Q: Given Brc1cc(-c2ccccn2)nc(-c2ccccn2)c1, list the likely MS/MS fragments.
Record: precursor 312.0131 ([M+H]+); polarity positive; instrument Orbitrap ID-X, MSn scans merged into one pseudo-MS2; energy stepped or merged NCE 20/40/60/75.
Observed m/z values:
{76.0306, 21} {78.0464, 21} {79.0416, 33}[C5H5N+] {102.0463, 98} {105.0574, 20}
{128.0495, 118} {129.0573, 308} {130.0652, 40} {154.0526, 29}[C10H6N2+] {155.0604, 182}[C10H7N2+]
{205.0762, 73} {232.0871, 138}[C15H10N3+] {233.0949, 56}[C15H11N3+] {312.0130, 1000}[C15H11BrN3+]
